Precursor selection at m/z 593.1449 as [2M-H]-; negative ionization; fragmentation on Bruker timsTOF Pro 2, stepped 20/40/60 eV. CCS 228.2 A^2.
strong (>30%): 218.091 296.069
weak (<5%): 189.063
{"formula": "C10H14F3N3O2S", "name": "1-methanesulfonyl-4-[5-(trifluoromethyl)-1H-imidazol-2-yl]piperidine", "smiles": "CS(=O)(=O)N1CCC(c2ncc(C(F)(F)F)[nH]2)CC1"}
